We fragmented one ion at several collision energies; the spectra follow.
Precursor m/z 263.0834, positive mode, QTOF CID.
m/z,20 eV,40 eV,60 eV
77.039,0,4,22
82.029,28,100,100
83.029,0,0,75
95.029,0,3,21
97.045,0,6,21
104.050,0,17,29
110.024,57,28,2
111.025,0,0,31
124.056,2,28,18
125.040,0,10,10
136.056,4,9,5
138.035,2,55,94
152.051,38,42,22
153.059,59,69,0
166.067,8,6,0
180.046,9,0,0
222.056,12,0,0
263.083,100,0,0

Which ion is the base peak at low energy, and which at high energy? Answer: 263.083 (C13H12FN2O3+) and 82.029 (C4H4NO+), respectively.
1. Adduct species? [M+H]+
2. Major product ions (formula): 153.059 C8H8FNO+; 152.051 C8H7FNO+; 138.035 C7H5FNO+; 125.040 C7H6FO+; 124.056 C7H7FN+; 111.025 C6H4FO+; 110.024 C5H4NO2+; 104.050 C7H6N+
3. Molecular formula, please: C13H11FN2O3
4. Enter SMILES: Cc1cc(C(=O)N2CCOc3cc(F)ccc32)on1
